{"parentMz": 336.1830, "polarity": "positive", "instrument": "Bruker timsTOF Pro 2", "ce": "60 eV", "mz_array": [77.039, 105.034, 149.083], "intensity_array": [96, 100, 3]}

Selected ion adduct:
[M+H]+
Deduce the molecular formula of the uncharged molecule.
C19H21N5O
Ring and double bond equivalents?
12
Q: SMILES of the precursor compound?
c1ccccc1C(=O)N1CCC(N(C)c2ncnn3cccc23)CC1
